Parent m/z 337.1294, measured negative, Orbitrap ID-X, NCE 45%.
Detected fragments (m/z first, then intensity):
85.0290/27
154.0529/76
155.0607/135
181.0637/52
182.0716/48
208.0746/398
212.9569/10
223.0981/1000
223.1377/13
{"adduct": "[M-H]-", "fragments": "223.0981 C13H11N4-", "formula": "C18H18N4O3", "rdbe": "12", "groups": "amide; alcohol; benzene ring; pyridine; pyrazole", "smiles": "O1CCC(O)(C(=O)Nc2cnc3c(c2)c(C)nn3-c2ccccc2)C1"}
